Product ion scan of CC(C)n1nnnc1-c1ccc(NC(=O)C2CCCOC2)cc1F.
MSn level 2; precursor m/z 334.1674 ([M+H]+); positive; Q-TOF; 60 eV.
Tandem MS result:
[67.054,56] = C5H7+
[85.065,65] = C5H9O+
[90.034,97]
[105.046,35]
[111.049,58] = C6H6FN+
[117.046,283]
[136.044,106]
[137.052,999]
[138.036,78] = C7H5FNO+
[152.063,56]
[180.068,50] = C7H7FN5+
CCS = 183.0
